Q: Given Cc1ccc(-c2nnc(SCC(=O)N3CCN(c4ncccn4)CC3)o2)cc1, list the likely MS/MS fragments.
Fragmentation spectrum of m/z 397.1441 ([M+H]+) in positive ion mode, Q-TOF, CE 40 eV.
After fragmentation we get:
# HIGH (over 30%)
117.0702 / 119.0495 / 122.0716 / 159.0556 / 163.0983 / 237.0810
# MID (5 to 30%)
165.1137 / 173.0714
Collision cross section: 192.3
